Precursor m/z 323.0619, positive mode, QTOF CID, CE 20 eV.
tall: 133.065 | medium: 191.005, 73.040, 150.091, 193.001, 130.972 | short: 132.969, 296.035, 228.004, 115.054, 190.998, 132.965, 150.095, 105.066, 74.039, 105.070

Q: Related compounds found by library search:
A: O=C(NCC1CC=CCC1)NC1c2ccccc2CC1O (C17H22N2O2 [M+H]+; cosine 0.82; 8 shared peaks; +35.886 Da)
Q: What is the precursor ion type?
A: [M+H]+
Q: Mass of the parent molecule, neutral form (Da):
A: 322.0543
Q: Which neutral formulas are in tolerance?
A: C10H12F2N4O4S (-0.3 ppm), C15H15ClN2O2S (+1.1 ppm), C13H6N8O3 (-5.2 ppm); 95 CHNOPSFCl formulas within 10 ppm
Q: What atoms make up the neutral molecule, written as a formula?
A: C15H15ClN2O2S
Q: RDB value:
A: 9
Q: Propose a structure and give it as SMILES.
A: O=C(NCc1ccc(Cl)s1)NC1c2ccccc2CC1O
